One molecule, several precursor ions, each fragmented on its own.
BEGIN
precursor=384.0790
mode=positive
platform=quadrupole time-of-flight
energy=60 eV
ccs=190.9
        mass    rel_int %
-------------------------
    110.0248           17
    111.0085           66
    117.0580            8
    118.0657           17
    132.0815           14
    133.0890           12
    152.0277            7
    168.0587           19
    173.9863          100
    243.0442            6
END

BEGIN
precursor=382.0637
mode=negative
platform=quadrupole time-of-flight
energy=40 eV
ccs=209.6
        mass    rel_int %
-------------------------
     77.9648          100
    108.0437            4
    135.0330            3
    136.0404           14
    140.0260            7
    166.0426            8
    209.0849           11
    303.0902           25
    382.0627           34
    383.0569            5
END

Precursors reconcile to 383.0717 from 384.0790 as [M+H]+; 383.0710 from 382.0637 as [M-H]-.
Which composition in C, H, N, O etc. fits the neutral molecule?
C16H18ClN3O4S
Major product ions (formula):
from the [M+H]+ precursor, 173.9863 C5H4NO4S+; 133.0890 C9H11N+; 132.0815 C9H10N+; 118.0657 C8H8N+; 110.0248 C5H4NO2+
Annotation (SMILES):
Cc1ccc(Cl)cc1N1CCN(C(=O)c2ccc(S(N)(=O)=O)o2)CC1
